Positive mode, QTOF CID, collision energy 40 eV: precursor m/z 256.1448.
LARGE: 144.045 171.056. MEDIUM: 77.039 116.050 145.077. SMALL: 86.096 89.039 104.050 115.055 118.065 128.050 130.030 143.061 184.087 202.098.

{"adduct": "[M+H]+", "formula": "C15H17N3O", "rdbe": "9", "groups": "amide, benzene ring, pyrazole", "smiles": "CN(CC1CC1)C(=O)c1c[nH]nc1-c1ccccc1"}
